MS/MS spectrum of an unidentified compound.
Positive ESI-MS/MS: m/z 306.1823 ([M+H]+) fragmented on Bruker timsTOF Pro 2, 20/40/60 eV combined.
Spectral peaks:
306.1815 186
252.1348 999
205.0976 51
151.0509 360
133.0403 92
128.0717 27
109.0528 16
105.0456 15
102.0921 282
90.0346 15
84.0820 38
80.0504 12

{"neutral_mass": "305.1739", "precursor_ion": "C16H24N3O3+", "fragments": "252.1348 C12H18N3O3+; 205.0976 C11H13N2O2+; 151.0509 C7H7N2O2+; 133.0403 C7H5N2O+; 102.0921 C5H12NO+", "formula": "C16H23N3O3", "smiles": "CC1CN(C(=O)NCc2ccnc(OCC3CC3)c2)CCO1"}
